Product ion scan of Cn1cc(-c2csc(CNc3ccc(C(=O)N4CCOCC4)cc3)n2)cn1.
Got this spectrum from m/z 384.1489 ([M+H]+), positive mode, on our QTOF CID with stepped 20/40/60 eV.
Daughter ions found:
132.0462 5
138.0257 46
178.0444 50 C8H8N3S+
192.0233 3
297.0819 100 C15H13N4OS+
384.1506 4 C19H22N5O2S+
Collision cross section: 187.1
